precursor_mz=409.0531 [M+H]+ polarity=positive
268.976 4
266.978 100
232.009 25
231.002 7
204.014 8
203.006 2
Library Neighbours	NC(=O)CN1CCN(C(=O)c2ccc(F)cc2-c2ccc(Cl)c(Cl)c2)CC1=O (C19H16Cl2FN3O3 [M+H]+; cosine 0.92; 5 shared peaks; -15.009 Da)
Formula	C19H15Cl2FN2O3
Precursor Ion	C19H16Cl2FN2O3+
Smiles	O=C(NCCN1C(=O)CCC1=O)c1ccc(F)cc1-c1ccc(Cl)c(Cl)c1
Instrument	Bruker timsTOF Pro 2
Collision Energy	40 eV
Ccs	192.0
